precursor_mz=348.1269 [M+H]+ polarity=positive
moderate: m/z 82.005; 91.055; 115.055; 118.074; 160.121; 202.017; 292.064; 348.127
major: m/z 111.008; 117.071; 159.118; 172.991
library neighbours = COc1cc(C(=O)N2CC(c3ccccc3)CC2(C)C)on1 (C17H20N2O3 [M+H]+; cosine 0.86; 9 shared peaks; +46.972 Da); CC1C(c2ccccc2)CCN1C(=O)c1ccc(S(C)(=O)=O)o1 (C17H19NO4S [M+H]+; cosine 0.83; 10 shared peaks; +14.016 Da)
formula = C18H21NO4S
groups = amide; sulfone; benzene ring; furan
smiles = CC1(C)CC1(CNC(=O)c1ccc(S(C)(=O)=O)o1)c1ccccc1
instrument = Bruker timsTOF Pro 2
collision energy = 20/40/60 eV combined
ccs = 188.5
